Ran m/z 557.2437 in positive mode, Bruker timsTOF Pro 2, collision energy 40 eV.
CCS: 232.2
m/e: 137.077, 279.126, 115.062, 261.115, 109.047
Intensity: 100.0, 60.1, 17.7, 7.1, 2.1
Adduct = [2M+H]+
Formula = C13H15FN4O2
Groups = amide, benzene ring, aryl fluoride
Smiles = CC(C)(C(=O)NCc1n[nH]c(=O)[nH]1)c1ccc(F)cc1
Name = 2-(4-fluorophenyl)-2-methyl-N-[(5-oxo-4,5-dihydro-1H-1,2,4-triazol-3-yl)methyl]propanamide
